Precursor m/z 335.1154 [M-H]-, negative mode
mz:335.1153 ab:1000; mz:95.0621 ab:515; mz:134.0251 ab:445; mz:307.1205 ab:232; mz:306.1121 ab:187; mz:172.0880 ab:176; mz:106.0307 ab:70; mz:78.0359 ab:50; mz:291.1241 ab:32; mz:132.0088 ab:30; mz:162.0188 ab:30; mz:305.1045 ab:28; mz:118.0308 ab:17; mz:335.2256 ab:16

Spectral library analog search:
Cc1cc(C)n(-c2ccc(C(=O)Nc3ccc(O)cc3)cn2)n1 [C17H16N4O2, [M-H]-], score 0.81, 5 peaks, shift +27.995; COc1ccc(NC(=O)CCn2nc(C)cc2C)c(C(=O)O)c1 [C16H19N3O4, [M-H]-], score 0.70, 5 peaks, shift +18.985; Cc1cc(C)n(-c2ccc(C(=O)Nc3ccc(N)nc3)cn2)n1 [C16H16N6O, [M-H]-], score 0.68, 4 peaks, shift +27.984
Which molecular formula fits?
C18H16N4O3
Label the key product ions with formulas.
307.1205 C17H15N4O2-; 306.1121 C17H14N4O2-; 291.1241 C17H15N4O-; 172.0880 C10H10N3-; 134.0251 C7H4NO2-; 106.0307 C6H4NO-; 95.0621 C5H7N2-; 78.0359 C5H4N-
Present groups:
amide; benzene ring; pyridine; pyrazole
Structural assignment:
Cc1cc(C)n(-c2ccc(C(=O)Nc3ccc4c(c3)OCO4)cn2)n1
Which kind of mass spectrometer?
Bruker timsTOF Pro 2
Which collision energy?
20/40/60 eV combined
CCS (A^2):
188.4
